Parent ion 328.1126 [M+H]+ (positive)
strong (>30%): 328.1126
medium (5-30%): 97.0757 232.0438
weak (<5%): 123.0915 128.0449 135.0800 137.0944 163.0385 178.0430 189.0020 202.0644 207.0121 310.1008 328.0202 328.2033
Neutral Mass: 327.1053
Candidate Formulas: C14H18FN3O3S (+0.1 ppm), C12H12F3N7O (-0.7 ppm), C15H22NO3PS (-1.5 ppm), C11H19F2N3O4S (-3.4 ppm); 27 CHNOPSFCl formulas within 5 ppm
Formula: C14H18FN3O3S
Precursor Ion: C14H19FN3O3S+
Fragments: 232.0438 C9H11FNO3S+; 202.0644 C7H12N3O2S+; 97.0757 C5H9N2+
Smiles: COc1ccc(F)cc1S(=O)(=O)NCCn1nc(C)cc1C
Instrument: Orbitrap ID-X
Collision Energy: NCE 20%
